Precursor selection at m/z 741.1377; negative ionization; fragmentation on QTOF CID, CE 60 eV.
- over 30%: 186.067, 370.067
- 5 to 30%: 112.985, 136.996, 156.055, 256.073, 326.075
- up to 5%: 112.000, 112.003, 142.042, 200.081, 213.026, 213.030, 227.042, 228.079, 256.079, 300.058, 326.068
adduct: [2M-H]-
neutral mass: 371.0729
formula: C15H12F3N3O5
fragments: 186.067 C10H8N3O-
groups: carboxylic acid; amide; benzene ring; morpholine; trifluoromethyl
smiles: O=C(O)C1CN(C(=O)c2ccc(-c3noc(C(F)(F)F)n3)cc2)CCO1
